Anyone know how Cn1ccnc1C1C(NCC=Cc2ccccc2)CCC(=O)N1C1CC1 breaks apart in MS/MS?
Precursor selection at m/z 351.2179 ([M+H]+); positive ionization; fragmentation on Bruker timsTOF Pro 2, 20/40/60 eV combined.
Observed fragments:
- 30-100%: 115.0549 [C9H7+], 117.0704 [C9H9+], 294.1607 [C18H20N3O+]
- 5-30%: 83.0606 [C4H7N2+], 91.0546 [C7H7+], 95.0608 [C5H7N2+], 178.0978 [C9H12N3O+], 180.1138 [C9H14N3O+], 196.0996 [C13H12N2+], 210.1157 [C14H14N2+], 211.1232 [C14H15N2+], 351.2180 [C21H27N4O+]
CCS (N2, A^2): 183.7
